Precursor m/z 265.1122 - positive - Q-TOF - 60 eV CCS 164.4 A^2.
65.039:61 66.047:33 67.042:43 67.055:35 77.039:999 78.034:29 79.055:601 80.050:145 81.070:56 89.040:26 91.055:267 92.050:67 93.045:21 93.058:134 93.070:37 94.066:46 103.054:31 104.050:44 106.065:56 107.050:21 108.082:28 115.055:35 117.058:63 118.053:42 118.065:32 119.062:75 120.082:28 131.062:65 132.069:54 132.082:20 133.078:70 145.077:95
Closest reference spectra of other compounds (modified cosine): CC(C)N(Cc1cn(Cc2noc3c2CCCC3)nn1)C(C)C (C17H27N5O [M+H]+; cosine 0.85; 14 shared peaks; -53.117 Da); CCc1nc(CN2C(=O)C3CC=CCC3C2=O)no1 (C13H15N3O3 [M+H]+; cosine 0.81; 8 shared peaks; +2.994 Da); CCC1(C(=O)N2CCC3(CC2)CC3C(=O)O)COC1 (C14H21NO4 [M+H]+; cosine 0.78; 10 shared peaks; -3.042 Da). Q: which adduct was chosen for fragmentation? [M+H]+. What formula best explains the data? C12H16N4OS. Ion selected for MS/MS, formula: C12H17N4OS+. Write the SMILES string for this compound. c1c(CSC)nnn1Cc1noc2c1CCCC2.
